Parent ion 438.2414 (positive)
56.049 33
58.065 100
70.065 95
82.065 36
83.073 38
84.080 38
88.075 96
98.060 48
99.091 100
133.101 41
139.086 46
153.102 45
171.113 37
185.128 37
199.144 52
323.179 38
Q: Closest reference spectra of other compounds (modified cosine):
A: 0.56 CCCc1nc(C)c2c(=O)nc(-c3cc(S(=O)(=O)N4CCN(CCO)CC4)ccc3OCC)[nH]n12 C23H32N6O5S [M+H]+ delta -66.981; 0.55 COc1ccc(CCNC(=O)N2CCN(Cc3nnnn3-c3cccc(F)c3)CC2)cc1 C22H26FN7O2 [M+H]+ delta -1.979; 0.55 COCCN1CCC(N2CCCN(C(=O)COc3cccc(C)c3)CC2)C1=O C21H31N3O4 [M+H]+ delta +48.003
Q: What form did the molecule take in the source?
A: [M+H]+
Q: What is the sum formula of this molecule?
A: C22H35N3O4S
Q: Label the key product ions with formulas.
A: 199.144 C10H19N2O2+, 99.091 C5H11N2+, 88.075 C4H10NO+, 70.065 C4H8N+, 58.065 C3H8N+
Q: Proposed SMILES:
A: COCCN1CCC(N2CCCN(S(=O)(=O)c3c(C)c(C)cc(C)c3C)CC2)C1=O
Q: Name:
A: 1-(2-METHOXYETHYL)-3-[4-(2,3,5,6-TETRAMETHYLBENZENESULFONYL)-1,4-DIAZEPAN-1-YL]PYRROLIDIN-2-ONE
Q: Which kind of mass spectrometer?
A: Orbitrap ID-X
Q: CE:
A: NCE 60%
